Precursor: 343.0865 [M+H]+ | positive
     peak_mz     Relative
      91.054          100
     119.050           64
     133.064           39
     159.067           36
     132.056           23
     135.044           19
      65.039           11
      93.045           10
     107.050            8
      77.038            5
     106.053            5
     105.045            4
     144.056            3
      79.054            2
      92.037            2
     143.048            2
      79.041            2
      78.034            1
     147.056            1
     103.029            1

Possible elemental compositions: C16H14N4O3S (+1.6 ppm), C22H15O2P (-5.1 ppm), C12H10N10OS (+9.5 ppm); 104 CHNOPSFCl formulas within 10 ppm. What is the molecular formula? C16H14N4O3S. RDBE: 12. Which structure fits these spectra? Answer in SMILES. O=S(=O)(Nc1cccnc1-n1cccn1)c1ccc2c(c1)CCO2. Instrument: Bruker timsTOF Pro 2. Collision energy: 60 eV. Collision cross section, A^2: 172.2.
